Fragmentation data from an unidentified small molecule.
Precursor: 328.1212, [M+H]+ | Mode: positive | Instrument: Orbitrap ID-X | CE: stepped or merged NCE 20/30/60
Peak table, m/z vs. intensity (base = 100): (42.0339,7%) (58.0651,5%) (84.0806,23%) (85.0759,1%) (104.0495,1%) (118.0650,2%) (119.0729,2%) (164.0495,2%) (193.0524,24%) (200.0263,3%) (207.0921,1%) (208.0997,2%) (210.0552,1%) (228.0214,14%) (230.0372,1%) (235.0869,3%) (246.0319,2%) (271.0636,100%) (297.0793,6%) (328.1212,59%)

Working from [M+H]+: M = 328.1212 - 1.0073 = 327.1139 Da.
Accurate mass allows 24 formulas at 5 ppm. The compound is C18H18ClN3O (+0.3 ppm, 11 rings plus double bonds).
Can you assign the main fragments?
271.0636 C15H12ClN2O+, loss of C3H7N
228.0214 C13H7ClNO+, loss of C5H12N2
193.0524 C10H10ClN2+, loss of C8H9NO
84.0806 C5H10N+, loss of C13H9ClN2O
42.0339 C2H4N+, loss of C16H15ClN2O
Substructures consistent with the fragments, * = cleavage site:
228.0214 *C1=Nc2ccccc2Oc2ccc(Cl)cc21
84.0806 *CCN(C)CC*
Final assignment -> loxapine, C18H18ClN3O, CN1CCN(C2=Nc3ccccc3Oc3ccc(Cl)cc32)CC1
